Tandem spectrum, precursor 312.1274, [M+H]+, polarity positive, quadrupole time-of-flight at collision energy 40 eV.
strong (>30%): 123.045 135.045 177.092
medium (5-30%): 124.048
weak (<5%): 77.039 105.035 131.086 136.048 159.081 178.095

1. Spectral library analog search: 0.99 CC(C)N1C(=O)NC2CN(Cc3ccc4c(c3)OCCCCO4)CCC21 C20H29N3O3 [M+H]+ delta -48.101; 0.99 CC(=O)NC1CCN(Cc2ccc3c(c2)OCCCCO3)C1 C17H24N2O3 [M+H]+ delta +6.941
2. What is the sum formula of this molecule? C15H21NO4S
3. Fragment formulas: 177.092 C11H13O2+; 135.045 C8H7O2+; 123.045 C7H7O2+
4. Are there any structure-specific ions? 77.039 = phenyl
5. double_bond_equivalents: 6
6. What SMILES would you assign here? CS(=O)(=O)C1CN(Cc2ccc3c(c2)OCCCCO3)C1
